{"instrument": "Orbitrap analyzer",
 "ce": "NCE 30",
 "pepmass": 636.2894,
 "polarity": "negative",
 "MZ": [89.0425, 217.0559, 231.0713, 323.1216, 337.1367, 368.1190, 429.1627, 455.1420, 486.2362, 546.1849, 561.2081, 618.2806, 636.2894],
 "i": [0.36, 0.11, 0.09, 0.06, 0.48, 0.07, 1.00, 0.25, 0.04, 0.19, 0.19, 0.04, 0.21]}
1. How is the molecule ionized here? [M-H]-
2. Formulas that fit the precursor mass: C38H43N3O4S (-1.2 ppm), C38H40F5NO2 (-2.0 ppm), C34H36F5N7 (+2.3 ppm); 264 CHNOPSFCl formulas within 5 ppm
3. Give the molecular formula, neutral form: C38H43N3O4S
4. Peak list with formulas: 429.1627 C26H25N2O2S-, 337.1367 C20H21N2OS-, 89.0425 C4H9S-
5. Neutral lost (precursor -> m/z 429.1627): C12H17NO2
6. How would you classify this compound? Organoheterocyclic compounds > Pyridines and derivatives > Phenylpyridines
7. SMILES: CCOc1ccc(-c2ccc(Cn3c(CC(C)(C)C(=O)O)c(SC(C)(C)C)c4cc(OCc5ccc(C)cn5)ccc43)cc2)cn1
8. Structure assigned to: Fiboflapon
